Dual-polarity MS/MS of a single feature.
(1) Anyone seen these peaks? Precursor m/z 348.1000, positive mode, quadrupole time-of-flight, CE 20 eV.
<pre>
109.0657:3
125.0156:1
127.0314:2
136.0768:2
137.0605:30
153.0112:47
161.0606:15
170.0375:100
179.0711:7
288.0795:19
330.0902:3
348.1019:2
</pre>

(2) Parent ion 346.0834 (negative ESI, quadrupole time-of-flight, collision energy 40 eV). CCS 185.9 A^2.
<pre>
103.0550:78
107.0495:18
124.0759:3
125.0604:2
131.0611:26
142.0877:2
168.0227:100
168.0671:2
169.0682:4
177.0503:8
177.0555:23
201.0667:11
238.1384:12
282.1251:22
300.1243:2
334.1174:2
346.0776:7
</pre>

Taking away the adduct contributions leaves 347.0927 from 348.1000 as [M+H]+; 347.0907 from 346.0834 as [M-H]-.
Top-ranked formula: C18H18ClNO4
Base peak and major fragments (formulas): from the [M-H]- precursor, 177.0555 C10H9O3-, 168.0227 C8H7ClNO-, 107.0495 C7H7O-, 103.0550 C8H7-
Give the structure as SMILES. COc1cccc(C(CC(=O)O)NC(=O)c2cccc(C)c2Cl)c1
